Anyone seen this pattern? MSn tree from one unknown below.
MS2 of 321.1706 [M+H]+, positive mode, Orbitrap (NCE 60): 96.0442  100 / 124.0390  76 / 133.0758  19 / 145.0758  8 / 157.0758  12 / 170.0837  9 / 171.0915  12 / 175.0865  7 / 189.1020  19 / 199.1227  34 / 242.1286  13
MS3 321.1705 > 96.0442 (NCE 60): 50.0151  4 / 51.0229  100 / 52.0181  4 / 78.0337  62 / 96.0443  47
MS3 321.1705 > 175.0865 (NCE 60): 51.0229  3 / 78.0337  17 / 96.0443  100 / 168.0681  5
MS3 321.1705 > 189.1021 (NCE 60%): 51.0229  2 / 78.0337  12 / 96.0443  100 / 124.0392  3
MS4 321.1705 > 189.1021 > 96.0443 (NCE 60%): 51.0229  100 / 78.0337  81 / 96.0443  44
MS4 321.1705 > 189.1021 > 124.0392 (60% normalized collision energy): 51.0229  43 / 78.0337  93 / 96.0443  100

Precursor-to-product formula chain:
C19H21N4O+ -(C14H15N3)-> C5H6NO+
C19H21N4O+ -(C9H10N2)-> C10H11N2O+
C19H21N4O+ -(C8H8N2)-> C11H13N2O+ -(C6H7N)-> C5H6NO+
FORMULA	C19H20N4O
SMILES	Cn1c(C2CCCCN2C(=O)c2ccccn2)nc2ccccc21
